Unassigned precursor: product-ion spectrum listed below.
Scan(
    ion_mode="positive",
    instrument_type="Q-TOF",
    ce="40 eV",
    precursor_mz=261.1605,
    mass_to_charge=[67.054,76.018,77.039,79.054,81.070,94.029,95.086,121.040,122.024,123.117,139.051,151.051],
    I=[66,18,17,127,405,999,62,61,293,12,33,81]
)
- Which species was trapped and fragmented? [M+H]+
- Empirical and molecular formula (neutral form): C15H20N2O2
- Best-matching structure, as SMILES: O=C(c1cc(O)ccn1)N1CCCC1C1CCCC1
- Best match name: 2-(2-cyclopentylpyrrolidine-1-carbonyl)pyridin-4-ol
